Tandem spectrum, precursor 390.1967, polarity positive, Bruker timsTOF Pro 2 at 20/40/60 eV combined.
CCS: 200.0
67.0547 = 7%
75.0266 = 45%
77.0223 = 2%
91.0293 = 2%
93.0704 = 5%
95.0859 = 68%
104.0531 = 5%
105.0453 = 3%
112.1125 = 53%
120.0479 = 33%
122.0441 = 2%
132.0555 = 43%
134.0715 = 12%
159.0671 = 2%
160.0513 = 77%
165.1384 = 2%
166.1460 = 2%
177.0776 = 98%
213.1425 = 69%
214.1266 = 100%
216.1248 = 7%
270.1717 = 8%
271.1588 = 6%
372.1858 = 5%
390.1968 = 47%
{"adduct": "[M+H]+", "neutral_mass": "389.1885", "candidate_formulas": "C14H31NO11 (-0.7 ppm), C17H34Cl2FNO3 (-1.4 ppm), C19H27N5O2S (+2.3 ppm), C11H23F4N9O2 (-4.3 ppm), C11H26F3N9OS (-10.0 ppm); 77 CHNOPSFCl formulas within 10 ppm", "formula": "C19H27N5O2S", "fragments": "214.1266 C11H20NOS+, 213.1425 C11H21N2S+, 177.0776 C8H9N4O+, 160.0513 C8H6N3O+, 132.0555 C7H6N3+, 112.1125 C7H14N+, 95.0859 C7H11+, 75.0266 C3H7S+", "groups": "amide; thioether; pyridine; imidazole", "smiles": "CSC(C)C(=O)NC1(CNC(=O)c2cnc3c(c2)ncn3C)CCCCC1"}
